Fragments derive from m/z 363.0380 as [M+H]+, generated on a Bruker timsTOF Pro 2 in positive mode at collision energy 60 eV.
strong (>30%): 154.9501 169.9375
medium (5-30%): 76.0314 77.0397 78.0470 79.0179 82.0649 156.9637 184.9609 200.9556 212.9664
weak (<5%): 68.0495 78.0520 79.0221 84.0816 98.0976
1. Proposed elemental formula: C13H19BrN2O3S
2. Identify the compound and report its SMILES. COc1ccc(S(=O)(=O)NCC2CCCNC2)cc1Br
